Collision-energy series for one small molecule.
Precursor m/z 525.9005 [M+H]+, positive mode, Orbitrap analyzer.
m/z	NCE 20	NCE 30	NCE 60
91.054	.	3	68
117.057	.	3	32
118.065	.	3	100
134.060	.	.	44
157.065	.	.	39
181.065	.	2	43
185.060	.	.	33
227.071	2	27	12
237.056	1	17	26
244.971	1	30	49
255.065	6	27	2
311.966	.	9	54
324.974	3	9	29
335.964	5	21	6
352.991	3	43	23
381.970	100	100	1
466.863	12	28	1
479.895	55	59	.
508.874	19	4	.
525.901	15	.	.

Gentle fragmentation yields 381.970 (C15H11IO4+) as the main ion, while stronger fragmentation makes 118.065 (C8H8N+) the main ion.
Determine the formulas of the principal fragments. 508.874 C15H11I2O4+; 479.895 C14H12I2NO2+; 381.970 C15H11IO4+; 352.991 C14H12INO2+; 335.964 C14H9IO2+; 324.974 C13H10IO2+; 311.966 C12H9IO2+; 255.065 C15H11O4+. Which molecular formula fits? C15H13I2NO4. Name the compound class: Organic acids and derivatives > Carboxylic acids and derivatives > Amino acids, peptides, and analogues. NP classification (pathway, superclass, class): Amino acids and Peptides > Small peptides > Aminoacids. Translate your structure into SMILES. NC(Cc1ccc(Oc2ccc(O)c(I)c2)c(I)c1)C(=O)O. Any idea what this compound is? 3,3'-Diiodo-L-thyronine.
